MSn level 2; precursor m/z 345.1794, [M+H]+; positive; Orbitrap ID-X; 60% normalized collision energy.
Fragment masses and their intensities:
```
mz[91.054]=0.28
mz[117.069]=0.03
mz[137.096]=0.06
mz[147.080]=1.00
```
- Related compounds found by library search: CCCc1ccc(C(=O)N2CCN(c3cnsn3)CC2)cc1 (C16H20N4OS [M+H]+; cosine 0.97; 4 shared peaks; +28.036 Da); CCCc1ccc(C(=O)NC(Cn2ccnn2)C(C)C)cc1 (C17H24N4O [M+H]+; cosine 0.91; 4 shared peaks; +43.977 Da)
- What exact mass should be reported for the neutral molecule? 344.1736
- What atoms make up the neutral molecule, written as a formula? C19H24N2O4
- Precursor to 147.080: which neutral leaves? C9H14N2O3
- Which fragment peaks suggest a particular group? 91.054 = benzyl/tropylium
- Predicted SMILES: CCCc1ccc(C(=O)N2CCC(N3C(=O)COCC3=O)CC2)cc1
- Compound: 4-[1-(4-propylbenzoyl)piperidin-4-yl]morpholine-3,5-dione
